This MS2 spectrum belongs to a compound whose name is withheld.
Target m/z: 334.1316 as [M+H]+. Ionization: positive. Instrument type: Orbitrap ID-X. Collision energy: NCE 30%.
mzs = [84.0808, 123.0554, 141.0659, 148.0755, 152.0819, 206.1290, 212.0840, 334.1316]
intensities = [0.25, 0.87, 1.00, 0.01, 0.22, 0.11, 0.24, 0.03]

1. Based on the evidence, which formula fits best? C17H20ClN3O2
2. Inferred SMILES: Cc1[nH]nc(C(=O)N2CCC(Oc3ccccc3Cl)CC2)c1C
